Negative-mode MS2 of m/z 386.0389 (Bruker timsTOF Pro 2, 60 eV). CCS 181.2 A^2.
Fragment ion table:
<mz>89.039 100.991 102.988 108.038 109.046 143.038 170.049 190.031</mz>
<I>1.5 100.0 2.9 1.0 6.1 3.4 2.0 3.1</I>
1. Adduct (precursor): [M-H]-
2. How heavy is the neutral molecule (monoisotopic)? 387.0456
3. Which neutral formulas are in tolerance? C15H15ClFN3O4S (+1.5 ppm), C9H7F6N9S (+3.2 ppm), C19H15ClNO4P (+8.9 ppm); 191 CHNOPSFCl formulas within 10 ppm
4. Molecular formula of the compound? C15H15ClFN3O4S
5. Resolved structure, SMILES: Cc1cc(C(=O)O)c(F)c(S(=O)(=O)N2CCC(n3cc(Cl)cn3)C2)c1
